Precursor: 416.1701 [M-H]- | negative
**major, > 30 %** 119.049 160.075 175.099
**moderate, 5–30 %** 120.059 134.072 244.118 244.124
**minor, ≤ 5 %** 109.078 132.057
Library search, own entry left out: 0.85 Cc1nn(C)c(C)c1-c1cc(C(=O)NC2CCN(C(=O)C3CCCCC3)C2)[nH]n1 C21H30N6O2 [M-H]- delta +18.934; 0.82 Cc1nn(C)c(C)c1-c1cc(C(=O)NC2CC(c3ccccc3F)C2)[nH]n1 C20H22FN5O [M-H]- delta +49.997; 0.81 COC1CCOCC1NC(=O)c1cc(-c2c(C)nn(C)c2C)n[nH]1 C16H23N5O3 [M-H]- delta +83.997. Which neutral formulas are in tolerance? C21H22F3N5O (-0.6 ppm), C16H34ClFN3O2PS (-2.0 ppm), C13H29FN5O7P (-3.6 ppm), C11H25F6N7OS (+6.8 ppm), C12H28FN7O6S (-7.7 ppm); 118 CHNOPSFCl formulas within 10 ppm. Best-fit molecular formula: C21H22F3N5O. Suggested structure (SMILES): Cc1c(-c2cc(C(=O)NC3CC(c4cccc(C(F)(F)F)c4)C3)[nH]n2)c(C)nn1C. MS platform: Bruker timsTOF Pro 2. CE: 60 eV. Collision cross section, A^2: 217.5.
